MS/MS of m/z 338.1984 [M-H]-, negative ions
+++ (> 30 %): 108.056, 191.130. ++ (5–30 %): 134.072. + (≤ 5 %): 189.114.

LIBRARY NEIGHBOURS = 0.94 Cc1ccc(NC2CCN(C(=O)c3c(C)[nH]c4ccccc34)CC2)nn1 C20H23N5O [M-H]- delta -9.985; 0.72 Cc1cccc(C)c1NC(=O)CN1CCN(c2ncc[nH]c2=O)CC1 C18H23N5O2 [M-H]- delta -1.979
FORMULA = C19H25N5O
FRAGMENTS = 191.130 C10H15N4-, 189.114 C10H13N4-, 134.072 C7H8N3-, 108.056 C5H6N3-
SMILES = Cc1cc(NC2CCN(C(=O)Nc3ccc(C)c(C)c3)CC2)ncn1
INSTRUMENT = Orbitrap ID-X
COLLISION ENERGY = NCE 60%
